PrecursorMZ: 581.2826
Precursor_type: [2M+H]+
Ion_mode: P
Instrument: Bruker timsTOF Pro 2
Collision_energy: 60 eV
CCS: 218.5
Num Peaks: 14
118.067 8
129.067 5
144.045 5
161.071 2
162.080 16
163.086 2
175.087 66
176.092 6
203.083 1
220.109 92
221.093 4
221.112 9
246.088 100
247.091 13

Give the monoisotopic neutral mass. 290.1379. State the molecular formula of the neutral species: C14H18N4O3. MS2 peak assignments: 246.088 C12H12N3O3+, 220.109 C11H14N3O2+, 175.087 C10H11N2O+, 144.045 C9H6NO+, 129.067 C5H9N2O2+, 118.067 C8H8N+. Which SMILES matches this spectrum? CCNC(=O)NC(=O)CNc1cccc2c1CN(C)C2=O.
